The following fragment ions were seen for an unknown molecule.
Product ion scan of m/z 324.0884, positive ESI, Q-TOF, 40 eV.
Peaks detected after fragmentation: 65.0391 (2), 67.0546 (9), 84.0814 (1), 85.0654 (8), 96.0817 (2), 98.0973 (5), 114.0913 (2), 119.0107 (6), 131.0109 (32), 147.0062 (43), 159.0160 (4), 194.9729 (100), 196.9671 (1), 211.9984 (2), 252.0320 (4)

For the [M+H]+ case the neutral comes to 324.0884 - 1.0073 = 323.0811 Da.
Accurate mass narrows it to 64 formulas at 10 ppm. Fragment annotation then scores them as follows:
C9H18N5O4PS -1.8 ppm, 99%
C13H16F3NO3S +2.6 ppm, 100%
C11H13N7O3S +3.3 ppm, 100%
C10H15ClFN5O4 +4.5 ppm, 100%
C9H15FN5O5P +5.1 ppm, 100%
Spectrum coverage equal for C13H16F3NO3S and C11H13N7O3S. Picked C13H16F3NO3S, +2.6 ppm, RDBE 5.
Top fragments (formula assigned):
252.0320 C9H9F3NO2S+, loss of C4H8O
194.9729 C6H2F3O2S+, loss of C7H15NO
131.0109 C6H2F3+, loss of C7H15NO3S
98.0973 C6H12N+, loss of C7H5F3O3S
85.0654 C5H9O+, loss of C8H8F3NO2S
67.0546 C5H7+, loss of C8H10F3NO3S
Fragmentation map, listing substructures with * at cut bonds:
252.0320 *CN(CC)S(=O)(=O)c1cc(F)c(F)cc1F
194.9729 *S(=O)(=O)c1cc(F)c(F)cc1F
131.0109 *c1cc(F)c(F)cc1F
85.0654 *CC1CCOC1
Final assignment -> N-ethyl-2,4,5-trifluoro-N-[(oxolan-3-yl)methyl]benzene-1-sulfonamide, C13H16F3NO3S, CCN(CC1CCOC1)S(=O)(=O)c1cc(F)c(F)cc1F
